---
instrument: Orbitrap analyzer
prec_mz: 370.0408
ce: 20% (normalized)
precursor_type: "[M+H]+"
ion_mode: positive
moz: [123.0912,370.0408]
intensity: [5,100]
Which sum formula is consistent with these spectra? C14H16IN3O
Assigned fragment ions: 123.0912 C7H11N2+
Compound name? N-(1-ethyl-3,5-dimethyl-1H-pyrazol-4-yl)-3-iodobenzamide
Write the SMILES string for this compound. CCn1nc(C)c(NC(=O)c2cccc(I)c2)c1C
